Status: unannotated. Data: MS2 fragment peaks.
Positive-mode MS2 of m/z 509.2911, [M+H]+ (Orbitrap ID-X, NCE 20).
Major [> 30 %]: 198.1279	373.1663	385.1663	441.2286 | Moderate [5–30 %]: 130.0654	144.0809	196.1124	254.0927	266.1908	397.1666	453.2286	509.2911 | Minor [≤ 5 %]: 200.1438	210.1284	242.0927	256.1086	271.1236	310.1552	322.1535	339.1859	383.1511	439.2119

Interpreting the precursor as [M+H]+ gives M = 509.2911 - 1.0073, i.e. 508.2838 Da.
We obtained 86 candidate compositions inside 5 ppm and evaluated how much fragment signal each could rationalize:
C32H36N4O2 0.0 ppm, 99%
C24H38ClFN8O -0.6 ppm, 78%
C22H34F2N10O2 +0.8 ppm, 82%
C29H40ClF3N2 +1.2 ppm, 98%
C27H37ClN8 +1.7 ppm, 93%
The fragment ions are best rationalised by C32H36N4O2 (delta 0.0 ppm, RDBE 17).
Fragment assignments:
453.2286 C28H29N4O2+, loss of C4H8
441.2286 C27H29N4O2+, loss of C5H8
373.1663 C22H21N4O2+, loss of C10H16
254.0927 C14H12N3O2+, loss of C18H25N
242.0927 C13H12N3O2+, loss of C19H25N
198.1279 C14H16N+, loss of C18H21N3O2
196.1124 C14H14N+, loss of C18H23N3O2
144.0809 C10H10N+, loss of C22H27N3O2
130.0654 C9H8N+, loss of C23H29N3O2
Assign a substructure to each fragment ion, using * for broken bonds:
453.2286 *C(C)(C)C12CC3C(=O)N4C(CC5(C(*)(C)C)c6ccccc6NC45)C(=O)N3C1Nc1ccccc12
373.1663 *C12CC3C(=O)N4C(CC5(*)c6ccccc6NC45)C(=O)N3C1Nc1ccccc12
Identification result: Amauromine (C32H36N4O2) with SMILES C=CC(C)(C)C12CC3C(=O)N4C(CC5(C(C)(C)C=C)c6ccccc6NC45)C(=O)N3C1Nc1ccccc12.
Chemotaxonomic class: Pyrroloindoles
